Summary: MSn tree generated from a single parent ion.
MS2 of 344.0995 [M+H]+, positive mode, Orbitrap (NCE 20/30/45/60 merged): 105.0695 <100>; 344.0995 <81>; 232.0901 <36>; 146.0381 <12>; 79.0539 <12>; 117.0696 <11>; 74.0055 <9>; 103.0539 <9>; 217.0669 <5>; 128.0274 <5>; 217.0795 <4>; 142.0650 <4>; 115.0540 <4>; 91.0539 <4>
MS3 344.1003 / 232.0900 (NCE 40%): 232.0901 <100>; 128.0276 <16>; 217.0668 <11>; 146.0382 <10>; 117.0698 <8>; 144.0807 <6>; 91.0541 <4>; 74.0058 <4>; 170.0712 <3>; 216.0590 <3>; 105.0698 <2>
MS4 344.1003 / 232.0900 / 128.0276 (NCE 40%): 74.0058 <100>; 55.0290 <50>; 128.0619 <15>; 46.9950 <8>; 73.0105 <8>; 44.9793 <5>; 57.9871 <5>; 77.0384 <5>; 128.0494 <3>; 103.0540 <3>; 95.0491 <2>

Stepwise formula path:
C16H18N5S2+, minus C4H4N2S gives C12H14N3S+, minus C8H8 gives C4H6N3S+
FORMULA: C16H17N5S2
SMILES: n1(CCc2ccccc2)c(CSc2ncccn2)nnc1SC
